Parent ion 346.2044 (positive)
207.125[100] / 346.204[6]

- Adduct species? [M+H]+
- Formula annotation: C18H24FN5O
- Determine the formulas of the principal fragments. 207.125 C10H15N4O+
- Unsaturation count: 9
- Substructure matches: urea; benzene ring; aryl fluoride
- In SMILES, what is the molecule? CN(Cc1ccc(F)cc1)C(=O)NCCc1nnc2n1CCCCC2
- Name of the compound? 1-[(4-fluorophenyl)methyl]-1-methyl-3-(2-{5H,6H,7H,8H,9H-[1,2,4]triazolo[4,3-a]azepin-3-yl}ethyl)urea
- Which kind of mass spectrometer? Bruker timsTOF Pro 2
- Collision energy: 20 eV
- CCS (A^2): 170.5
